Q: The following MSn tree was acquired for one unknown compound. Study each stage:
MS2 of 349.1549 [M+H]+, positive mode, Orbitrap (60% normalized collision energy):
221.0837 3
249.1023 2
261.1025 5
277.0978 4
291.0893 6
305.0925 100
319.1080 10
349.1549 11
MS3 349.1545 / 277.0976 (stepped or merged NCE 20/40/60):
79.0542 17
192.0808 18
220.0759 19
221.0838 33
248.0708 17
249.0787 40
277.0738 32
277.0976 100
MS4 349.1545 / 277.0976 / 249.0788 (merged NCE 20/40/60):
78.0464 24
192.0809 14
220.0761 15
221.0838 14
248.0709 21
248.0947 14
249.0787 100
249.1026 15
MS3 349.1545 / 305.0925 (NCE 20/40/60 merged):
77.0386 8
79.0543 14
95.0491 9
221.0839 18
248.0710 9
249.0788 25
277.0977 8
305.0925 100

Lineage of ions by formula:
C21H21N2O3+, minus C4H8O gives C17H13N2O2+, minus CH2N gives C16H11NO2+
C21H21N2O3+, minus C3H8 gives C18H13N2O3+
Question: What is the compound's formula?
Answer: C21H20N2O3
Question: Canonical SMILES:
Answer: N(CC)(CC)c1ccc2cc(-c3nc4cc(C)ccc4o3)c(=O)oc2c1
